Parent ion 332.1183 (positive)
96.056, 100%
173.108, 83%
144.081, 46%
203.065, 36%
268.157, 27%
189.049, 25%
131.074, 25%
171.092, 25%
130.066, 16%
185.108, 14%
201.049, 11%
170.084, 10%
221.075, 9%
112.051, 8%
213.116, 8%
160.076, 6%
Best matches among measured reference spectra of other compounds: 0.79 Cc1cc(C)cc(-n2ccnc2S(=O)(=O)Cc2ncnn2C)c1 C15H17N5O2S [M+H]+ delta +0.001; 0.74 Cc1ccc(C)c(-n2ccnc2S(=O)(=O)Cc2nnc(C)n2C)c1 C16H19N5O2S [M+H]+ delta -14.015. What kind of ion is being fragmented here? [M+H]+. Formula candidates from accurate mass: C15H17N5O2S (+2.2 ppm), C13H19FN3O4P (+3.9 ppm), C12H16ClF2N7 (-4.1 ppm), C17H18ClN3O2 (+6.9 ppm), C20H17N3S (-10.0 ppm); 60 CHNOPSFCl formulas within 10 ppm. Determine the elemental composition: C15H17N5O2S. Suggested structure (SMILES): Cc1cccc(-n2ccnc2S(=O)(=O)Cc2ncnn2C)c1C. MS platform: Bruker timsTOF Pro 2. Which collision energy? 40 eV. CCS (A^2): 172.8.
